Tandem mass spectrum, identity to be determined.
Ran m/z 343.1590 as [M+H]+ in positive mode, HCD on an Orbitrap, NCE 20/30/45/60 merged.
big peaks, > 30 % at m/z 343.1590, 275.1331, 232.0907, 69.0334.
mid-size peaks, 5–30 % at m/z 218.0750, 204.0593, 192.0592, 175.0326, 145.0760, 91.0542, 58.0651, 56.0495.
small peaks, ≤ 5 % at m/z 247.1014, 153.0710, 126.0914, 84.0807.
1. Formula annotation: C18H22N4OS
2. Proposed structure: O=C(C1CC1)N1CCCN(c2nnc(Cc3ccccc3)s2)CC1
